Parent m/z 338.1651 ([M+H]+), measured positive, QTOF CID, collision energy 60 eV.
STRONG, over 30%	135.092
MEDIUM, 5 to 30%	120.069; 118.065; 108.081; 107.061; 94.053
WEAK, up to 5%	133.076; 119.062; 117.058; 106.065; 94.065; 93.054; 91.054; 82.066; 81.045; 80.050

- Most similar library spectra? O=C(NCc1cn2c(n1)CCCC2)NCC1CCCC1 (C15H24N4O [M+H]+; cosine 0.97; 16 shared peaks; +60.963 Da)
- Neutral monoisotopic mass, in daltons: 337.1572
- What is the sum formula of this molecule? C15H23N5O2S
- Assign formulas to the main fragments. 135.092 C8H11N2+, 120.069 C7H8N2+, 94.053 C5H6N2+
- Which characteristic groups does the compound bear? sulfonamide, imidazole
- Please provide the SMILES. CC(C)Cn1cnc(S(=O)(=O)NCc2cn3c(n2)CCCC3)c1
